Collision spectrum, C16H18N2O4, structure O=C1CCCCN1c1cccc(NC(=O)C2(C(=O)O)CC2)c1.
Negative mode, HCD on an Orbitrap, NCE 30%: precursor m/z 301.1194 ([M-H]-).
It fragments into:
abundant, > 30 % at m/z 257.129 [C15H17N2O2-].
less abundant, 5–30 % at m/z 239.118 [C15H15N2O-]	189.103 [C11H13N2O-].
low abundance, ≤ 5 % at m/z 201.103 [C12H13N2O-]	174.079 [C10H10N2O-]	85.029 [C4H5O2-].
